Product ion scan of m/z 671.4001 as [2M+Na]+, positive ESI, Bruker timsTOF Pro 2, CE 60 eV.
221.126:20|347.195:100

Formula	C17H28N2O4
Smiles	C1CN(C(=O)C2CCCCN2C(=O)CC2(O)CCCC2)CCO1
